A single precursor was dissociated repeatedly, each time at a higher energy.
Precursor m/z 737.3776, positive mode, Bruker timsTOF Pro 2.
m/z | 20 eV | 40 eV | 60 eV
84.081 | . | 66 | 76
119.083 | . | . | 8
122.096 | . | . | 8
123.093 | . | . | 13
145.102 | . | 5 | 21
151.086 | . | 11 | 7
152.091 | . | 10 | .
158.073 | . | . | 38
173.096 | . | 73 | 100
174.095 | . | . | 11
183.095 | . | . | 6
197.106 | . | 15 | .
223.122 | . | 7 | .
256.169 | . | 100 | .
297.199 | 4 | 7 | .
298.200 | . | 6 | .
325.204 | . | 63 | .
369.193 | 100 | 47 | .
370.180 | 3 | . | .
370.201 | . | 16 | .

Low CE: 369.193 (C20H25N4O3+) most intense. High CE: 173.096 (C12H13O+) most intense.
Question: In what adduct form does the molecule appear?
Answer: [2M+H]+
Question: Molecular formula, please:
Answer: C20H24N4O3
Question: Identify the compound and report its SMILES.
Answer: Cc1ccc(C2CC2C(=O)N2CCCC(n3cc(C(=O)O)nn3)C2)cc1C
